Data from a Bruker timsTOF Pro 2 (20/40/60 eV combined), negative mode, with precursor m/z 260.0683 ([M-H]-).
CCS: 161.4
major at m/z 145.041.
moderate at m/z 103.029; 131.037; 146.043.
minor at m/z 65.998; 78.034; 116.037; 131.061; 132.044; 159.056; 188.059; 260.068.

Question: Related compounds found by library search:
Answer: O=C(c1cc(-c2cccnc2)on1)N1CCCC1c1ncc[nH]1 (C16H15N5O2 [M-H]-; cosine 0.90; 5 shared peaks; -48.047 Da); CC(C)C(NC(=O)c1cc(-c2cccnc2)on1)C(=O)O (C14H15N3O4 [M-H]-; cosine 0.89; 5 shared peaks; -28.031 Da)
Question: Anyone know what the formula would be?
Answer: C12H11N3O4
Question: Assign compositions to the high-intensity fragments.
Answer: 145.041 C8H5N2O-, 131.061 C8H7N2-, 65.998 C3NO-
Question: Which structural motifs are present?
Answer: carboxylic acid; amide; pyridine
Question: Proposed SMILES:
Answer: CN(CC(=O)O)C(=O)c1cc(-c2ccncc2)on1
Question: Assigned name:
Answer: 2-{N-methyl-1-[5-(pyridin-4-yl)-1,2-oxazol-3-yl]formamido}acetic acid
